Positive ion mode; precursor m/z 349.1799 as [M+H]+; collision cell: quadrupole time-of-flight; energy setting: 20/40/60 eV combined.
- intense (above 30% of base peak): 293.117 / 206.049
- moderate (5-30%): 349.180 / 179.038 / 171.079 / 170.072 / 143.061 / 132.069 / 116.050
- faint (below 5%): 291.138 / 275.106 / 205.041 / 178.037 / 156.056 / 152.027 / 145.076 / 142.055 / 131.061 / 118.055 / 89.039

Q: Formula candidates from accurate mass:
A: C23H24O3 (+0.2 ppm), C18H25ClN4O (+2.7 ppm), C18H24F4O2 (+4.0 ppm); 51 CHNOPSFCl formulas within 10 ppm
Q: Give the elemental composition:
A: C18H25ClN4O
Q: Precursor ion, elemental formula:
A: C18H26ClN4O+
Q: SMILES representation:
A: Cc1ccc(CNC2CC(C)(C)OC2(C)C)c(-n2cc(Cl)cn2)n1
